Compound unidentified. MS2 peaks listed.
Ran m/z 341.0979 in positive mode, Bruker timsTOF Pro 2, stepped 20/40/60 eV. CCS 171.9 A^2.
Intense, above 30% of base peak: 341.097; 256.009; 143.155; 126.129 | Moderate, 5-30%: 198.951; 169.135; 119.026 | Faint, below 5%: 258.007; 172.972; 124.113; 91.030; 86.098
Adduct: [M+H]+
Precursor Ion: C14H22BrN4O+
Fragments: 256.009 C9H11BrN3O+, 198.951 C6H4BrN2O+, 169.135 C9H17N2O+, 143.155 C8H19N2+, 126.129 C8H16N+
Neutral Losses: C5H11N (piperidine) to 256.009
Formula: C14H21BrN4O
Rdbe: 6
Smiles: CC(CN1CCCCC1)NC(=O)Nc1ccncc1Br
